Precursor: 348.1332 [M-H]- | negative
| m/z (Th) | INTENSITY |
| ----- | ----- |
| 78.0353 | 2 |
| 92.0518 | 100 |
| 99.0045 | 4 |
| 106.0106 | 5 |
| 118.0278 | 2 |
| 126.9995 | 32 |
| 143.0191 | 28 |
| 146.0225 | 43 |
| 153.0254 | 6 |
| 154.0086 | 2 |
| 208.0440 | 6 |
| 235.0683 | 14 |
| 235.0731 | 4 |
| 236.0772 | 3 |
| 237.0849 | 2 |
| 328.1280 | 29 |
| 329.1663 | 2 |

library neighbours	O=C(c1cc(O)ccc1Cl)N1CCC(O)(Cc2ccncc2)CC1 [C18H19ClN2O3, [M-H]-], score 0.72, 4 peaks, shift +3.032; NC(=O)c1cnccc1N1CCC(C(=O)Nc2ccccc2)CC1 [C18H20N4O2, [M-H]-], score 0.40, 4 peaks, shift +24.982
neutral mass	349.1402
formula	C18H18F3N3O
name	1-[(pyridin-3-yl)methyl]-N-(2,4,5-trifluorophenyl)piperidine-2-carboxamide
smiles	O=C(Nc1cc(F)c(F)cc1F)C1CCCCN1Cc1cccnc1
instrument	Bruker timsTOF Pro 2
collision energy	40 eV
ccs	180.6
